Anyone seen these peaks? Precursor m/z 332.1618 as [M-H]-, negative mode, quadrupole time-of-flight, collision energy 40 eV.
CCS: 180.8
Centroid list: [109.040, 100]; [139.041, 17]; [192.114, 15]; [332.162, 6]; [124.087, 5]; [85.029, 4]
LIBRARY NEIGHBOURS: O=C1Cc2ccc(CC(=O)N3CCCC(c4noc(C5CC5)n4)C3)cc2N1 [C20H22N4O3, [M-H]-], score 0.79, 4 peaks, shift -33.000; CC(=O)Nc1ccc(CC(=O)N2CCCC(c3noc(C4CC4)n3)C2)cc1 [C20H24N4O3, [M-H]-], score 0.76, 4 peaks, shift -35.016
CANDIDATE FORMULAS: C17H23N3O4 (+0.7 ppm), C15H25F2N3OS (+1.3 ppm), C10H20FN9O3 (+5.3 ppm), C13H19N9O2 (+8.7 ppm); 32 CHNOPSFCl formulas within 10 ppm
FORMULA: C17H23N3O4
GROUPS: carboxylic acid, amide, piperidine
SMILES: O=C(O)C1CCC(C(=O)N2CCCC(c3noc(C4CC4)n3)C2)C1
